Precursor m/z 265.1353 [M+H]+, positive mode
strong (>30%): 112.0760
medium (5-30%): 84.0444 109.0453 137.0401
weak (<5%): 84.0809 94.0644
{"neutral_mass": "264.1274", "formula": "C14H17FN2O2", "smiles": "C1C(=O)N(CC)CC1NC(=O)c1ccc(C)c(F)c1", "instrument": "Bruker timsTOF Pro 2", "collision_energy": "40 eV", "ccs": "162.6"}
